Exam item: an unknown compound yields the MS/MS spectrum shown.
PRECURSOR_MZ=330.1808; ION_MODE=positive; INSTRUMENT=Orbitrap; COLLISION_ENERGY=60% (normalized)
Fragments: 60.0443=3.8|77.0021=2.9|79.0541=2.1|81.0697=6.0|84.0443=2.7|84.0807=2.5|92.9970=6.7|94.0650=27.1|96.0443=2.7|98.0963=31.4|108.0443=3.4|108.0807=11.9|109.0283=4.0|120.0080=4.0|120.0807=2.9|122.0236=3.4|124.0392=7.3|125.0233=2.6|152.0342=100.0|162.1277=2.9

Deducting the [M+H]+ adduct from the precursor gives 330.1808 - 1.0073 = 329.1735 Da.
Entry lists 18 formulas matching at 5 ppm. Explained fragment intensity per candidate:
C16H25F2N3S -0.6 ppm, 82%
C18H23N3O3 -1.3 ppm, 100%
C12H24N7O2P +1.9 ppm, 55%
C13H26F3N3OS -4.1 ppm, 65%
C15H24FN3O4 -4.7 ppm, 98%
Parsimony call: C18H23N3O3 (-1.3 ppm, RDBE 9) beats C15H24FN3O4, which covers the fragments equally but needs more heteroatom kinds.
Product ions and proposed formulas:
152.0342 C7H6NO3+, loss of C11H18N2
124.0392 C6H6NO2+, loss of C12H18N2O
108.0807 C7H10N+, loss of C11H14N2O3
98.0963 C6H12N+, loss of C12H12N2O3
94.0650 C6H8N+, loss of C12H16N2O3
Result: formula C18H23N3O3, SMILES COc1cc(=O)[nH]cc1C(=O)N1CCCCCC1c1cccn1C
